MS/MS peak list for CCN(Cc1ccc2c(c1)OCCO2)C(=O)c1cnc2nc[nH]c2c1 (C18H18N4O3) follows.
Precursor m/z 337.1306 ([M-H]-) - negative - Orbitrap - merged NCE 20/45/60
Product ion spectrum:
92.0249:2 93.0341:5[C6H5O-] 117.0328:12[C6H3N3-] 118.0407:5[C6H4N3-] 134.0243:2 135.0321:21 136.0763:5[C8H10NO-] 137.0240:5 145.0277:2[C7H3N3O-] 164.0712:57[C9H10NO2-] 173.0463:4[C8H5N4O-] 187.0620:11[C9H7N4O-] 189.0776:3[C9H9N4O-] 309.0993:4[C16H13N4O3-] 337.1305:100[C18H17N4O3-]
